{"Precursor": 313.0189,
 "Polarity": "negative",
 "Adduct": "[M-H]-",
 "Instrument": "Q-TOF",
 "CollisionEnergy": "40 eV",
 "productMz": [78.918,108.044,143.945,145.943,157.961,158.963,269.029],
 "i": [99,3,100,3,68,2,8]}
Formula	C12H15BrN2O3
Smiles	Cn1cc(Br)cc1C(=O)N1CCC(C(=O)O)CC1
Name	1-(4-bromo-1-methyl-1H-pyrrole-2-carbonyl)piperidine-4-carboxylic acid
